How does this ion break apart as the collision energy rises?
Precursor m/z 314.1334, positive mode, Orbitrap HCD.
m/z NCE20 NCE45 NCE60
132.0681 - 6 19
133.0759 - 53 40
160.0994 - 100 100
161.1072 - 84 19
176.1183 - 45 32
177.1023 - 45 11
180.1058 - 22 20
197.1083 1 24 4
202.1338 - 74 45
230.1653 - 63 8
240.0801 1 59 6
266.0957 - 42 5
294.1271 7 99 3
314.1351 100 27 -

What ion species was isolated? [M+H]+. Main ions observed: 294.1271 C14H20N3O2S+, 266.0957 C12H16N3O2S+, 240.0801 C10H14N3O2S+, 161.1072 C10H13N2+, 160.0994 C10H12N2+, 133.0759 C8H9N2+, 132.0681 C8H8N2+. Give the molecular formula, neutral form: C14H20FN3O2S. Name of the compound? 2-(3-fluoropiperidin-1-yl)-4-(pyrrolidine-1-sulfonyl)pyridine. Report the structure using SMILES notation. O=S(=O)(c1ccnc(N2CCCC(F)C2)c1)N1CCCC1.
